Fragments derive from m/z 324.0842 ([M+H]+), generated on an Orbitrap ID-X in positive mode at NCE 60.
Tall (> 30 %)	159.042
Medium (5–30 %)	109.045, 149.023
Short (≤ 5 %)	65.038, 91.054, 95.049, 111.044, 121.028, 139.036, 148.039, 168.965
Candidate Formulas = C16H12F3NO3 (0.0 ppm), C12H18ClNO7 (-0.8 ppm), C11H18FN3O3S2 (-1.4 ppm), C9H18ClF3N3O2P (-2.5 ppm), C13H19ClFNO3S (+3.4 ppm); 42 CHNOPSFCl formulas within 5 ppm
Formula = C16H12F3NO3
Fragments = 159.042 C8H6F3+, 149.023 C8H5O3+, 109.045 C7H6F+
Rdbe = 10
Smiles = O=C(NCc1cccc(C(F)(F)F)c1)c1ccc2c(c1)OCO2
